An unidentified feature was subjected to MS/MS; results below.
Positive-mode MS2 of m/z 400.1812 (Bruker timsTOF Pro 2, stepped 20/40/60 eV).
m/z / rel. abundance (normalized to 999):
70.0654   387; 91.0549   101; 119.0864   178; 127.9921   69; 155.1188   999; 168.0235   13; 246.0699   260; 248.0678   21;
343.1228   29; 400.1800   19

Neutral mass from [M+H]+: 400.1812 - 1.0073 = 399.1739 Da.
Formula: C20H25N5O2S, +2.6 ppm, RDBE 11 (one of 93 candidates at 10 ppm).
Consistent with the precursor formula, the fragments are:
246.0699 C12H12N3OS+, loss of C8H14N2O
155.1188 C8H15N2O+, loss of C12H11N3OS
127.9921 C3H2N3OS+, loss of C17H24N2O
119.0864 C9H11+, loss of C11H15N5O2S
70.0654 C4H8N+, loss of C16H18N4O2S; pyrrolinium (proline/pyrrolidine immonium)
Compound: CC(C)(c1ccccc1)c1nnc(NC(=O)N2CCCC2C(=O)NC2CC2)s1; Formula: C20H25N5O2S
